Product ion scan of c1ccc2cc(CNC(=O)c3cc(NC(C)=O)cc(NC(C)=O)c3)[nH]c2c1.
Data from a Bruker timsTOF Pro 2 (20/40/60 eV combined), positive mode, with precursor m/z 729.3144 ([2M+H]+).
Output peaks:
[
130.0653 [1.00];
219.0770 [0.11];
258.0869 [0.10];
365.1610 [0.83]
]
Collision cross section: 250.9
